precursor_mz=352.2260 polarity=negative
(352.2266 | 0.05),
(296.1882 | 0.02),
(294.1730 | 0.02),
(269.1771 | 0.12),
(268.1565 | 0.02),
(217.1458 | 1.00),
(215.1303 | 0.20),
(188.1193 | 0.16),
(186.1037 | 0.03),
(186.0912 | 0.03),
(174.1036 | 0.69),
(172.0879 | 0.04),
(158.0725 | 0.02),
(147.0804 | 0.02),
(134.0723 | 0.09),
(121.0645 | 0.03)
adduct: [M-H]-
candidate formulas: C21H30F3N (+0.7 ppm), C19H27N7 (+1.4 ppm), C20H32FNO3 (-9.5 ppm); 26 CHNOPSFCl formulas within 10 ppm
formula: C19H27N7
fragments: 217.1458 C12H17N4-; 215.1303 C12H15N4-; 188.1193 C11H14N3-; 186.0912 C10H10N4-; 174.1036 C10H12N3-; 172.0879 C10H10N3-; 134.0723 C7H8N3-; 121.0645 C6H7N3-
groups: tertiary amine, pyrrolidine
smiles: c1c(CN2CC(c3nc(C4CC4)n[nH]3)C(C3CC3)C2)nnn1C1CCC1
instrument: Bruker timsTOF Pro 2
collision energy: 40 eV
ccs: 189.4
